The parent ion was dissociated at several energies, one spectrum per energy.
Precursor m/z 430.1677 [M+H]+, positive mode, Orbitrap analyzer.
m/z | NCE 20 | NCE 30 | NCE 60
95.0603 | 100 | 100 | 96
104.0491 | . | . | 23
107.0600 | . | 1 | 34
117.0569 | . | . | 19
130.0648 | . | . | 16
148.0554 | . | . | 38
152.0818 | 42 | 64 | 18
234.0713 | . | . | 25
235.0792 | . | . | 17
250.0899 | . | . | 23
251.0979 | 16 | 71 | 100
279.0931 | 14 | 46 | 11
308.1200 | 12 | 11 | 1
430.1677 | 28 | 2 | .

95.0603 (C5H7N2+) is most intense at low collision energy but is overtaken by 251.0979 (C16H12FN2+) at high collision energy.
formula: C24H20FN5O2
smiles: O=C(Cc1cn(-c2ccccc2)nc1-c1ccc(F)cc1)NCC(=O)Nc1cccnc1
